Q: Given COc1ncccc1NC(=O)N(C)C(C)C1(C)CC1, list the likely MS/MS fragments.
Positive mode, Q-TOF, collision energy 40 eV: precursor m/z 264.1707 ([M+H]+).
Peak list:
add_peak(91.029, 3) <C5H3N2+>
add_peak(92.037, 7) <C5H4N2+>
add_peak(95.061, 4) <C5H7N2+>
add_peak(110.048, 9) <C5H6N2O+>
add_peak(114.128, 4) <C7H16N+>
add_peak(119.025, 8) <C6H3N2O+>
add_peak(123.056, 13) <C6H7N2O+>
add_peak(125.071, 3) <C6H9N2O+>
add_peak(136.027, 84) <C6H4N2O2+>
add_peak(151.051, 100) <C7H7N2O2+>
